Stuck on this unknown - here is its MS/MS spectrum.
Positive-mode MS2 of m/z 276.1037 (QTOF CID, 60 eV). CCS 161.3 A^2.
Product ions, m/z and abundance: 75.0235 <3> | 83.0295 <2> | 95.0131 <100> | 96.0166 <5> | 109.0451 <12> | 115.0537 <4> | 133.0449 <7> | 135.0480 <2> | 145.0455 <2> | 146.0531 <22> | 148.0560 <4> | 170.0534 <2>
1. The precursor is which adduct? [M+H]+
2. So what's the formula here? C15H14FNO3
3. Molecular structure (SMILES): O=C(c1ccco1)N1CCOC(c2ccc(F)cc2)C1
